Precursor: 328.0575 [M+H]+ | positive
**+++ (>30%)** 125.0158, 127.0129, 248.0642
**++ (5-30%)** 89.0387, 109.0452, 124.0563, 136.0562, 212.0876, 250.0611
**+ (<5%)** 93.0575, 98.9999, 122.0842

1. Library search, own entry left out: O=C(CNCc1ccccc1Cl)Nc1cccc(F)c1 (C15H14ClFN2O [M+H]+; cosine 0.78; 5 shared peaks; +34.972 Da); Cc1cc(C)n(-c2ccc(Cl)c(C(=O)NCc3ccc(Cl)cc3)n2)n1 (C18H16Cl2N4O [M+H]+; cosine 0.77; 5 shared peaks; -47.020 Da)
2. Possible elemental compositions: C16H13N3OS2 (+0.7 ppm), C15H15ClFNO2S (+1.9 ppm), C13H6FN7O3 (-4.3 ppm), C12H10F5NO4 (-8.5 ppm); 88 CHNOPSFCl formulas within 10 ppm
3. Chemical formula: C15H15ClFNO2S
4. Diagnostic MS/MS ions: 125.0158 = chlorobenzyl; 109.0452 = fluorobenzyl
5. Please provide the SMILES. CS(=O)(=O)Cc1cc(F)ccc1NCc1ccccc1Cl
6. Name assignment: N-[(2-chlorophenyl)methyl]-4-fluoro-2-(methanesulfonylmethyl)aniline
7. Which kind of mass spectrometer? Bruker timsTOF Pro 2
8. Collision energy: 20/40/60 eV combined
9. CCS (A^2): 166.8
